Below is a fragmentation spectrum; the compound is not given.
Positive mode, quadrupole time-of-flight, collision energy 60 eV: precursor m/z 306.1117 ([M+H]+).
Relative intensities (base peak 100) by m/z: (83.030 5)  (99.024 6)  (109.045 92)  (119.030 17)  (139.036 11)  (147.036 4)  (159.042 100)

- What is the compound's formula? C14H15F4NO2
- Resolved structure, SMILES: OC(=O)C1(CF)CCN(Cc2cccc(C(F)(F)F)c2)C1
